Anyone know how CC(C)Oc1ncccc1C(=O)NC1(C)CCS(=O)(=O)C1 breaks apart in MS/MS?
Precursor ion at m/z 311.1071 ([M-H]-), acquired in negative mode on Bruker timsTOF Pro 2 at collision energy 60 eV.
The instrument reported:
- '94.029' '100.0' C5H4NO-
- '63.963' '80.5' O2S-
- '78.986' '45.6' CH3O2S-
- '137.034' '7.1' C6H5N2O2-
- '173.071' '4.6' C10H9N2O-
- '172.065' '4.3'
- '177.064' '3.0'
